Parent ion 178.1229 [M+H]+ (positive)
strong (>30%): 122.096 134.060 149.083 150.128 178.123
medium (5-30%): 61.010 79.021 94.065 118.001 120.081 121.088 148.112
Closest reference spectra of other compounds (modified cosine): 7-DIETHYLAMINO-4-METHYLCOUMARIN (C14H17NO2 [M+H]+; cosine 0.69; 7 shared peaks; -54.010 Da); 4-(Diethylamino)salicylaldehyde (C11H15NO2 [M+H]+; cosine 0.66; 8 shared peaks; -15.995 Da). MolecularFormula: C11H15NO. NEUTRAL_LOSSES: CO (carbon monoxide) to 150.128; CH2O (formaldehyde) to 148.112. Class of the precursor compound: Benzenoids > Benzene and substituted derivatives > Benzoyl derivatives. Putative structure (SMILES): CCN(CC)c1ccc(C=O)cc1. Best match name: 4-(Diethylamino)benzaldehyde. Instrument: Orbitrap ID-X. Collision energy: NCE 30.
